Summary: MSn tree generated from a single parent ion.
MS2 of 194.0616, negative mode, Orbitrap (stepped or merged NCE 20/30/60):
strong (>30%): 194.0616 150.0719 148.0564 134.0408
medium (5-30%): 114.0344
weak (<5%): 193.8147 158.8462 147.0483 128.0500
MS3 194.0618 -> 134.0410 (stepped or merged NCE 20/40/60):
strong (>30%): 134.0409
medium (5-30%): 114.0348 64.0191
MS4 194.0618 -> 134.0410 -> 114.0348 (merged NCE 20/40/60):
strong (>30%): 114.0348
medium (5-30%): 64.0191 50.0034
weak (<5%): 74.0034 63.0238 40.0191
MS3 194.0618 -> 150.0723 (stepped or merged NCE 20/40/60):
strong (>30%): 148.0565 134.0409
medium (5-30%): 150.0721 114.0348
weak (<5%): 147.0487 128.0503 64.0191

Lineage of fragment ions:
C10H9FNO2- -(C2H4O2)-> C8H5FN- -(FH)-> C8H4N-
C10H9FNO2- -(CO2)-> C9H9FN-
1. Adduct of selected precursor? [M-H]-
2. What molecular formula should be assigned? C10H10FNO2
3. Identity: 6-fluoro-1,2,3,4-tetrahydroquinoline-3-carboxylic acid
4. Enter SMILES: C1(C(=O)O)CNc2ccc(F)cc2C1
